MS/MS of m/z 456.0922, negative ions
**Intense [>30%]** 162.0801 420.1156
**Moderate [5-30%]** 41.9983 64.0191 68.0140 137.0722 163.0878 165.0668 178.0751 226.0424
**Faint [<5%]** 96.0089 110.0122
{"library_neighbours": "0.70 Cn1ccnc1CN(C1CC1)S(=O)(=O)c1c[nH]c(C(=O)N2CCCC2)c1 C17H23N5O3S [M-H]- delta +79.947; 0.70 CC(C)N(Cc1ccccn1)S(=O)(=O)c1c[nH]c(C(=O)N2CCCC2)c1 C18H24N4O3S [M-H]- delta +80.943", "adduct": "[M+Cl]-", "formula": "C20H24ClN3O3S", "smiles": "O=C(c1cc(S(=O)(=O)N2CCCC2Cc2ccccc2Cl)c[nH]1)N1CCCC1", "instrument": "Orbitrap ID-X", "collision_energy": "stepped or merged NCE 15/20/60"}
